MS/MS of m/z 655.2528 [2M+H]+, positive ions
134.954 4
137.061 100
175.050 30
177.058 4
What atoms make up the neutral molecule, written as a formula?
C17H17N3O4
Double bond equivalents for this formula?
11
Annotated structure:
COc1ccc(CNC(=O)c2ccc3c(c2)[nH]c(=O)n3C)cc1O
What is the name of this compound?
N-[(3-hydroxy-4-methoxyphenyl)methyl]-1-methyl-2-oxo-2,3-dihydro-1H-1,3-benzodiazole-5-carboxamide
Instrument:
Bruker timsTOF Pro 2
Which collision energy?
60 eV
Collision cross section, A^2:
245.8
